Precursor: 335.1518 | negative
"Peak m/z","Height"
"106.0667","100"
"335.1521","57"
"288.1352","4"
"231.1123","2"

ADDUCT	[M-H]-
FORMULA	C19H20N4O2
SMILES	COc1cccc(-c2cc(NC(=O)Cc3ccncc3C)n(C)n2)c1
NAME	N-[3-(3-methoxyphenyl)-1-methyl-1H-pyrazol-5-yl]-2-(3-methylpyridin-4-yl)acetamide
INSTRUMENT	Bruker timsTOF Pro 2
COLLISION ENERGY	20 eV
CCS	191.3
